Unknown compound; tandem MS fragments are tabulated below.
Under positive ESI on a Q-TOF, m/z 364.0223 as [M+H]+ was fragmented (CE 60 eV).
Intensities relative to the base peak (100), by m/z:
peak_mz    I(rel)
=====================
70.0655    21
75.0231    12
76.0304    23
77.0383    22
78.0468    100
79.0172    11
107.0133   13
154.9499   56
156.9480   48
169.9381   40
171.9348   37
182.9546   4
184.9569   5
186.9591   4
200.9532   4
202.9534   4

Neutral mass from [M+H]+: 364.0223 - 1.0073 = 363.0150 Da.
Allowing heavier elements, C13H18BrNO4S fits at +2.8 ppm (RDBE 5).
My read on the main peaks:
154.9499 C6H4Br+, loss of C7H15NO4S
78.0468 C6H6+, loss of C7H13BrNO4S
77.0383 C6H5+, loss of C7H14BrNO4S; phenyl
76.0304 C6H4+, loss of C7H15BrNO4S
70.0655 C4H8N+, loss of C9H11BrO4S
The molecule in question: 4-(3-bromo-4-methoxybenzenesulfonyl)-2,6-dimethylmorpholine (C13H18BrNO4S), SMILES COc1ccc(S(=O)(=O)N2CC(C)OC(C)C2)cc1Br.
